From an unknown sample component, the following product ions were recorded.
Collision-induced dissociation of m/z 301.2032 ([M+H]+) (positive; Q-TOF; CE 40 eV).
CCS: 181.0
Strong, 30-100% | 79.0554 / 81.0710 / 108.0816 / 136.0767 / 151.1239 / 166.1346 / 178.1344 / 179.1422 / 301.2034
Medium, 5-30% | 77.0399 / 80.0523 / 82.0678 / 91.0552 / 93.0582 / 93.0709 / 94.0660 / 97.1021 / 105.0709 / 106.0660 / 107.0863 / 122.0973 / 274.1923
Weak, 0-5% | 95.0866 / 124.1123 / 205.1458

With [M+H]+ as the ion type, we get M = 301.2032 - 1.0073 = 300.1959.
11 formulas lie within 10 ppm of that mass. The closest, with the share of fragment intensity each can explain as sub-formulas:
C14H25FN4O2 -0.8 ppm, 98%
C15H29N2O2P -2.5 ppm, 96%
C17H24N4O +3.0 ppm, 96%
C14H28N4OS -8.2 ppm, 96%
Rather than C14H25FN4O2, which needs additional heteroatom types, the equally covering C17H24N4O is selected (+3.0 ppm, RDBE 8).
Interpretation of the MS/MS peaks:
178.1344 C10H16N3+, loss of C7H9NO
166.1346 C9H16N3+, loss of C8H9NO
136.0767 C8H10NO+, loss of C9H15N3
108.0816 C7H10N+, loss of C10H15N3O
81.0710 C6H9+, loss of C11H16N4O
Fragment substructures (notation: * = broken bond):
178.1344 *Cn1cc(C2CCCCCC2)nn1
166.1346 *n1cc(C2CCCCCC2)nn1
136.0767 *Cc1noc2c1CCCC2
81.0710 *CCCCCC*
It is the C17H24N4O compound drawn as C1CCCCCC1c1cn(Cc2noc3c2CCCC3)nn1.
